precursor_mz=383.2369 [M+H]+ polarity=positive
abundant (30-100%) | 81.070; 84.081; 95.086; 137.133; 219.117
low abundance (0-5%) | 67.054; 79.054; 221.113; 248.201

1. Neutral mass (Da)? 382.2290
2. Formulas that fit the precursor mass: C18H28F2N6O (+0.9 ppm), C20H34N2O3S (+1.6 ppm), C18H36FO5P (+3.1 ppm), C25H31FO2 (-3.1 ppm); 46 CHNOPSFCl formulas within 10 ppm
3. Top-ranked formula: C20H34N2O3S
4. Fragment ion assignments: 137.133 C10H17+, 95.086 C7H11+, 84.081 C5H10N+, 81.070 C6H9+, 79.054 C6H7+
5. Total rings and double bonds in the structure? 5
6. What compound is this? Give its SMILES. O=C(C1CCC2CCCCC2C1)N1CCC(N2CCS(=O)(=O)CC2)CC1
7. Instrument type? Bruker timsTOF Pro 2
8. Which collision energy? 40 eV
9. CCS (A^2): 198.5
